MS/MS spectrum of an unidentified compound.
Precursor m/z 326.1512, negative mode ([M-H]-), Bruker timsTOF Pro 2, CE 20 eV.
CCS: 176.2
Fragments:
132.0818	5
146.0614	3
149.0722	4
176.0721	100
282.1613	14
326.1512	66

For [M-H]- the neutral molecule weighs 326.1512 + 1.0073 = 327.1585.
Q: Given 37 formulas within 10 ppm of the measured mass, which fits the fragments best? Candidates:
C9H23FN7O3P +0.2 ppm, 93%
C18H21N3O3 +0.6 ppm, 100%
C15H22FN3O4 -2.9 ppm, 89%
Chosen: C18H21N3O3. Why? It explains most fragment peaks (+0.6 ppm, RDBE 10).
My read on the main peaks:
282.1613 C17H20N3O-, loss of carbon dioxide (CO2)
176.0721 C10H10NO2-, loss of C8H10N2O
149.0722 C8H9N2O-, loss of C10H11NO2
132.0818 C9H10N-, loss of C9H10N2O3
Substructures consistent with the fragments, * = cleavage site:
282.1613 *CC1CN(C(=O)Cc2c(C)nn(C)c2C)c2ccccc21
176.0721 *N1CC(CC(=O)O)c2ccccc21
149.0722 *C(=O)Cc1c(C)nn(C)c1C
132.0818 *CC1CN(*)c2ccccc21
Output: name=2-{1-[2-(1,3,5-trimethyl-1H-pyrazol-4-yl)acetyl]-2,3-dihydro-1H-indol-3-yl}acetic acid; formula=C18H21N3O3; smiles=Cc1nn(C)c(C)c1CC(=O)N1CC(CC(=O)O)c2ccccc21
